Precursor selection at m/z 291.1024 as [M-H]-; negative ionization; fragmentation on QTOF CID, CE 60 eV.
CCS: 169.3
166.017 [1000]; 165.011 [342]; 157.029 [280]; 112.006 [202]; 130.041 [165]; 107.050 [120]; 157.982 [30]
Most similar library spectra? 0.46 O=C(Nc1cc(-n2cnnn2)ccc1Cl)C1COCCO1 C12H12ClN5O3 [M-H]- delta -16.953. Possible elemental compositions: C14H17ClN4O (+2.0 ppm), C14H25ClS2 (+3.6 ppm), C12H22ClN2O2P (-3.6 ppm), C13H21ClO5 (+6.6 ppm), C7H11F3N10 (-8.0 ppm); 41 CHNOPSFCl formulas within 10 ppm. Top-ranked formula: C14H17ClN4O. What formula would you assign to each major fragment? 166.017 C7H5ClN3-; 130.041 C7H4N3-; 107.050 C7H7O-. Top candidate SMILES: NC1(C(=O)Nc2n[nH]c3c(Cl)cccc23)CCCCC1.
